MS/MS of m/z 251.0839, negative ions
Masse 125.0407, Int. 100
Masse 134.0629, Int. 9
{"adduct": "[M-H]-", "candidate_formulas": "C12H13FN2O3 (+0.6 ppm), C10H15F3N2S (+1.5 ppm), C15H12N2O2 (+5.2 ppm), C12H16N2O2S (-8.2 ppm), C10H10F2N6 (-9.2 ppm); 19 CHNOPSFCl formulas within 10 ppm", "formula": "C12H13FN2O3", "precursor_ion": "C12H12FN2O3-", "fragments": "125.0407 C7H6FO-", "smiles": "Cc1ccc(F)c(OCC(=O)N2CCNC2=O)c1", "instrument": "Bruker timsTOF Pro 2", "collision_energy": "40 eV", "ccs": "156.2"}
